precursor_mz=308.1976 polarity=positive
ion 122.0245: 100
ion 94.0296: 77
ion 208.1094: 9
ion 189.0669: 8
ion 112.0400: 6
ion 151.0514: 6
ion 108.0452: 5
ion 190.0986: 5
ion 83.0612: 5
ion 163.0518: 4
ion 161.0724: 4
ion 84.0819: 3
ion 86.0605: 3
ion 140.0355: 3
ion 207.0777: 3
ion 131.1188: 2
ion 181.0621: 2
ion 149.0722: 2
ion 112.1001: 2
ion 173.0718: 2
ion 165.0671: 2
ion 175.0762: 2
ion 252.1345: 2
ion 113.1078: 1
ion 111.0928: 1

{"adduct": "[M+H]+", "formula": "C16H25N3O3", "groups": "amide, alcohol, tertiary amine, pyridine, pyrrolidine", "smiles": "CC(C)(C)Oc1ccc(C(=O)N2CC(O)C(N(C)C)C2)nc1", "instrument": "Bruker timsTOF Pro 2", "collision_energy": "40 eV", "ccs": "178.2"}
